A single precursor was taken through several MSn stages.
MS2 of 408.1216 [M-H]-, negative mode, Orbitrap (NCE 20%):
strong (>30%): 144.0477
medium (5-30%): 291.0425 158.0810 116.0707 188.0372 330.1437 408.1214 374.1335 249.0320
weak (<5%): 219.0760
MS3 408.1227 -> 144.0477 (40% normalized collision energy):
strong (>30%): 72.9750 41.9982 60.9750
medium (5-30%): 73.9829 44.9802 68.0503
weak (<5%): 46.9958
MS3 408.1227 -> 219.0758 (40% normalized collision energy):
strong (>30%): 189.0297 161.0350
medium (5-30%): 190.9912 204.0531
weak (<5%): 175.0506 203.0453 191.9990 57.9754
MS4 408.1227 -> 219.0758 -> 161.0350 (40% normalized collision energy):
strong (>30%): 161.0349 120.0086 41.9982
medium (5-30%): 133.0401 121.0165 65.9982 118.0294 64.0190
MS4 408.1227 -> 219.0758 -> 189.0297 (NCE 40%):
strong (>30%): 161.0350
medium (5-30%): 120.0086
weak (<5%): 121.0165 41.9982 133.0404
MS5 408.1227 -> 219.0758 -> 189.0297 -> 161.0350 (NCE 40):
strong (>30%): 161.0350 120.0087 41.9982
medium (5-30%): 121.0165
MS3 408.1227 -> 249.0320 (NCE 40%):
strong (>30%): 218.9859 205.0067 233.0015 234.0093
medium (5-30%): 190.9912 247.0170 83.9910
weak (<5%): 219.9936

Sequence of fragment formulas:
C18H22N3O6S- -(C7H11NO3S)-> C11H11N2O3- -(C3H6O)-> C8H5N2O2-
C18H22N3O6S- -(C7H11NO3S)-> C11H11N2O3- -(C2H6)-> C9H5N2O3- -(CO)-> C8H5N2O2-
formula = C18H23N3O6S
smiles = c12cc(OC)c(OC)cc1c(=O)nc(CSCC(=O)NC(C(=O)O)C(C)C)[nH]2
name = rac-(2S)-2-[[2-[(6,7-dimethoxy-4-oxo-3H-quinazolin-2-yl)methylsulfanyl]acetyl]amino]-3-methyl-butanoic acid
